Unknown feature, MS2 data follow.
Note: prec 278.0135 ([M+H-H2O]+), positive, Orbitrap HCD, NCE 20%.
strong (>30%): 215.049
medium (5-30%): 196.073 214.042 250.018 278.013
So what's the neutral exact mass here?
295.0167
Assign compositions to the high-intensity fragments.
250.018 C13H10Cl2N+; 215.049 C13H10ClN+; 214.042 C13H9ClN+
What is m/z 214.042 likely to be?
C13H9ClN+
Which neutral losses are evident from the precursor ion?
CO (carbon monoxide) to 250.018
MolecularFormula:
C14H11Cl2NO2
Chemical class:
Benzenoids > Benzene and substituted derivatives > Halobenzenes
Assigned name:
diclofenac
Structure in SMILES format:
O=C(O)Cc1ccccc1Nc1c(Cl)cccc1Cl
